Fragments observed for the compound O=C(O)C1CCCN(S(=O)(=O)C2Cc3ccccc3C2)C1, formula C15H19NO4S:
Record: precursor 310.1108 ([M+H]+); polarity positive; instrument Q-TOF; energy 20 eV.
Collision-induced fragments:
MAJOR, over 30%	117.071, 130.087, 264.105
MODERATE, 5 to 30%	84.081, 112.077, 176.038, 292.100
MINOR, up to 5%	115.055, 148.044
CCS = 161.2
